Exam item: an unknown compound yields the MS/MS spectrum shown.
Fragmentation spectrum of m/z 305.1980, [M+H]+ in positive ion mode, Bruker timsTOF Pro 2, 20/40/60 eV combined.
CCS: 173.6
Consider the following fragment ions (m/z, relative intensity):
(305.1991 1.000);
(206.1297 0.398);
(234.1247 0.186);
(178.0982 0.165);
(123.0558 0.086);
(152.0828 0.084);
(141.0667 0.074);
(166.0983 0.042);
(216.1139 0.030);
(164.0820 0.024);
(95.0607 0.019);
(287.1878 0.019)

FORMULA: C16H24N4O2
GROUPS: amide; methoxy; aniline nitrogen; piperidine; pyrimidine
NAME: N-(cyclopropylmethyl)-1-(4-methoxy-6-methylpyrimidin-2-yl)piperidine-3-carboxamide
SMILES: COc1cc(C)nc(N2CCCC(C(=O)NCC3CC3)C2)n1
